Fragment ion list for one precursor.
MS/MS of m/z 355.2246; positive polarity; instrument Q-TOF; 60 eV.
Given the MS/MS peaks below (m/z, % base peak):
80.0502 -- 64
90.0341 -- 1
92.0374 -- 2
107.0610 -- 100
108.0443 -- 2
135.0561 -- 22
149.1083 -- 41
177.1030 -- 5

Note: [M+H]+ assumed; M = 355.2246 - 1.0073 = 354.2173 Da.
Taking C19H26N6O from the 35 candidates at 10 ppm (+1.5 ppm error, RDBE 10).
Sub-formulas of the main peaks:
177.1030 C10H13N2O+, loss of C9H14N4
149.1083 C9H13N2+, loss of C10H14N4O
135.0561 C7H7N2O+, loss of C12H20N4
107.0610 C6H7N2+, loss of C13H20N4O
80.0502 C5H6N+, loss of C14H21N5O
This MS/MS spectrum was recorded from CCCn1ncc(C(=O)N2CCCC(c3ccnc(N)n3)C2)c1C1CC1, which has the formula C19H26N6O.
